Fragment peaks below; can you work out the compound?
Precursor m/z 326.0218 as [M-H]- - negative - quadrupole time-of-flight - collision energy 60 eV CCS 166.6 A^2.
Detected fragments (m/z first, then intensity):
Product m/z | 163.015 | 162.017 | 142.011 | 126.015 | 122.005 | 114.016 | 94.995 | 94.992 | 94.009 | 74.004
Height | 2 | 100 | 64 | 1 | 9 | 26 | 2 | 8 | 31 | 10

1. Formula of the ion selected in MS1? C13H7F3N3O2S-
2. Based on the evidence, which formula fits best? C13H8F3N3O2S
3. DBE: 10
4. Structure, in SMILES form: O=c1c(C(F)(F)F)cccn1Cc1nc(-c2ccsc2)no1
